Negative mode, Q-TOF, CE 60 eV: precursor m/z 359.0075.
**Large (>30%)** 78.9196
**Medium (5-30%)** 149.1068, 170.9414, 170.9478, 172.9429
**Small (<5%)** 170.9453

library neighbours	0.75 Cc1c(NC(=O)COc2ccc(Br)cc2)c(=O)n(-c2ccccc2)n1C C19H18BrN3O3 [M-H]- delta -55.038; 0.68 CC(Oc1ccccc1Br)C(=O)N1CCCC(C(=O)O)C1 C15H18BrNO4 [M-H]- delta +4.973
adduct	[M-H]-
formula	C13H17BrN2O3S
groups	amide, alcohol, secondary amine, thioether, benzene ring, aryl bromide
smiles	c1(Br)ccccc1OCC(O)CNC(=O)C1CSCN1
